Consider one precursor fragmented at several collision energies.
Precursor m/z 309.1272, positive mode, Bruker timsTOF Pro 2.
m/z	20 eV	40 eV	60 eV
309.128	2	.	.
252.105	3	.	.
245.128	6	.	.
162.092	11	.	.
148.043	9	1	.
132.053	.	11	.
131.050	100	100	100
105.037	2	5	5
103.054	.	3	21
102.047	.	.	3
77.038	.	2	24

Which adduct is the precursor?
[M+H]+
What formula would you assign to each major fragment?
162.092 C10H12NO+, 131.050 C9H7O+, 103.054 C8H7+, 77.038 C6H5+
Suggest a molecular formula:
C15H20N2O3S
Structure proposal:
CN(Cc1cc2ccccc2o1)C(=O)NCCCS(C)=O
